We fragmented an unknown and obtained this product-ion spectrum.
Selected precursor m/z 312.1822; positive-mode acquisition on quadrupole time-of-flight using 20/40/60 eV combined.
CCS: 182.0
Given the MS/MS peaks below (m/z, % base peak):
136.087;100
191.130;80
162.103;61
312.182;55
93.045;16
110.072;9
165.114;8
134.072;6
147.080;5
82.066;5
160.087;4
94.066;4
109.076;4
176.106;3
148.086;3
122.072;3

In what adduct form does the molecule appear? [M+H]+
What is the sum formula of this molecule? C17H21N5O
Please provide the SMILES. Cc1ccnc(N2CCN(CC(=O)Nc3ccccc3)CC2)n1
